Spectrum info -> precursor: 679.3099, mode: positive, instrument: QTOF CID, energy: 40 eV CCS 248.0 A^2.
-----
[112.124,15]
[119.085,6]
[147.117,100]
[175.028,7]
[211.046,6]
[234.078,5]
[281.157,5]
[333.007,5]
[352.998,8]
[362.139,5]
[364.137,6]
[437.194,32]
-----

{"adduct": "[2M+H]+", "formula": "C17H25NO4S", "smiles": "CC(C)(C)c1ccc(COC(=O)CN2CCS(=O)(=O)CC2)cc1", "name": "(4-tert-butylphenyl)methyl 2-(1,1-dioxo-1lambda6-thiomorpholin-4-yl)acetate"}
